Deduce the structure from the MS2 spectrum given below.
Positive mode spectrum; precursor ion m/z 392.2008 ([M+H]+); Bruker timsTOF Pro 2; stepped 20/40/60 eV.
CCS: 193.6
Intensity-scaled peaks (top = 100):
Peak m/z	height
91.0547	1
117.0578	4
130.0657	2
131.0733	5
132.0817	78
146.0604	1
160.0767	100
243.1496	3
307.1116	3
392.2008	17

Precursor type [M+H]+; M(neutral) = 392.2008 - 1.0073 = 391.1935 Da.
Elemental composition C20H29N3O3S (+1.4 ppm, RDBE 8), picked from 75 formulas within 10 ppm.
Observed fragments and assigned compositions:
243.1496 C15H19N2O+, loss of C5H11NO2S
160.0767 C10H10NO+, loss of C10H20N2O2S
132.0817 C9H10N+, loss of C11H20N2O3S
131.0733 C9H9N+, loss of C11H21N2O3S
117.0578 C8H7N+, loss of C12H23N2O3S
Which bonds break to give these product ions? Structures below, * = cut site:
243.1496 *C1CCCN(C(=O)c2ccc3c(c2)N(C)CC3)C1
160.0767 *C(=O)c1ccc2c(c1)N(C)CC2
132.0817 *c1ccc2c(c1)N(C)CC2
131.0733 *c1ccc2c(c1)N(C)CC2
Formula C20H29N3O3S - structure CN1CCc2ccc(C(=O)N3CCCC(S(=O)(=O)NC4CCCC4)C3)cc21.
